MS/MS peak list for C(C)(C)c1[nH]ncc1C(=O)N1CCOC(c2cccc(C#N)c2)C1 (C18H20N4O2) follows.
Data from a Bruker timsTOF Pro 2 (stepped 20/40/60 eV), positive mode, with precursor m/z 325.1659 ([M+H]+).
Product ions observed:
Intense [> 30 %]:
137.0713
Moderate [5–30 %]:
325.1660, 119.0608, 109.0400, 122.0477
Faint [≤ 5 %]:
238.1343, 81.0457, 109.0765, 121.0400, 92.0500, 189.1027
